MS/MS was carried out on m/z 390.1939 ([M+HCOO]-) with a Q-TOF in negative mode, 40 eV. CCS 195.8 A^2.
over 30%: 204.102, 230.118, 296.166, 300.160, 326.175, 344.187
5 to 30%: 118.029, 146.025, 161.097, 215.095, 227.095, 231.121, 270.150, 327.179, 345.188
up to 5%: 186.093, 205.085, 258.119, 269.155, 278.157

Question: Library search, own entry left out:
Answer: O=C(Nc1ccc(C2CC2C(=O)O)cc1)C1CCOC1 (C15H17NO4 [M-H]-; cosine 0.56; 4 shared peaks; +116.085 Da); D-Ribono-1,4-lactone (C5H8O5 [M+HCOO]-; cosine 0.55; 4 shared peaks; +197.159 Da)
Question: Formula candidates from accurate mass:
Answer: C13H27N7O2S (+2.9 ppm), C17H31NO4S (-4.9 ppm), C20H27NO4 (+4.9 ppm); 30 CHNOPSFCl formulas within 10 ppm
Question: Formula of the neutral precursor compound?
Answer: C20H27NO4
Question: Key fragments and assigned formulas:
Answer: 344.187 C20H26NO4-, 326.175 C20H24NO3-, 296.166 C19H22NO2-, 230.118 C14H16NO2-, 204.102 C12H14NO2-
Question: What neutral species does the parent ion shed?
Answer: CH2O2 (formic acid from the adduct) to 344.187
Question: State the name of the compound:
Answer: 3-(cyclopentyloxy)-N-[(1R,3R)-3-hydroxy-7-oxaspiro[3.5]nonan-1-yl]benzamide
Question: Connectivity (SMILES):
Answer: O=C(NC1CC(O)C12CCOCC2)c1cccc(OC2CCCC2)c1
